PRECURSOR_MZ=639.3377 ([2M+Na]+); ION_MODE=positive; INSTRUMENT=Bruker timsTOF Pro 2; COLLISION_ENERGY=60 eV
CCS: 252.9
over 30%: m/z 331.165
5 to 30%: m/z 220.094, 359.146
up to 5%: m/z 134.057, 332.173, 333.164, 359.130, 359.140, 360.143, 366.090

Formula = C16H24N2O4
Precursor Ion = C32H48N4NaO8+
Fragments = 134.057 C6H9NNaO+
Rdbe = 6
Groups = carboxylic acid, amide
Smiles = CC(C)(C)c1cnc(CCC(=O)NC2CCCC2C(=O)O)o1
